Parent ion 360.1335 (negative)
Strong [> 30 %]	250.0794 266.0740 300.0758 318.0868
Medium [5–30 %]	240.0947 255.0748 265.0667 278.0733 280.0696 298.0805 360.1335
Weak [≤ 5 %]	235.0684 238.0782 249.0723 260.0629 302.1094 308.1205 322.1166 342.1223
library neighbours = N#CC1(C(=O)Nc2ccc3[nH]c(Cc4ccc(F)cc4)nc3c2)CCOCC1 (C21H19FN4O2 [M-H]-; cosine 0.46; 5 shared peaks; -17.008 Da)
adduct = [M-H]-
neutral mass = 361.1402
formula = C19H18F3N3O
smiles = Cc1cccc(-c2nc3cc(F)ccc3n2C(C)C)c1NC(=O)C(F)F
instrument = Bruker timsTOF Pro 2
collision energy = 40 eV
ccs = 178.9
